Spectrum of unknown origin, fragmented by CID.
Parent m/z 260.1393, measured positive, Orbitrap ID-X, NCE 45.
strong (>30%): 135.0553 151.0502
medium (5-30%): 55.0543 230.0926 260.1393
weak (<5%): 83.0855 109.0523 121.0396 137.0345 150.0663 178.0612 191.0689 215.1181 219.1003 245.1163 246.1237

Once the [M+H]+ adduct is accounted for, M = 260.1393 - 1.0073 = 259.1320 Da.
Even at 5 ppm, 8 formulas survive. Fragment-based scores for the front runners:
C14H17N3O2 -0.2 ppm, 100%
C6H19ClFN7O -1.3 ppm, 7%
C7H17N9S -2.9 ppm, 5%
Since C14H17N3O2 explains more fragment intensity than any rival, it was chosen (-0.2 ppm, RDBE 8).
How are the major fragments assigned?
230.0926 C12H12N3O2+, loss of C2H6
135.0553 C7H7N2O+, loss of C7H11NO
55.0543 C4H7+, loss of C10H11N3O2
On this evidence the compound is 4-[5-(2-cyclopropylpropan-2-yl)-1,2,4-oxadiazol-3-yl]-2-methoxypyridine (C14H17N3O2), SMILES COc1cc(-c2noc(C(C)(C)C3CC3)n2)ccn1.
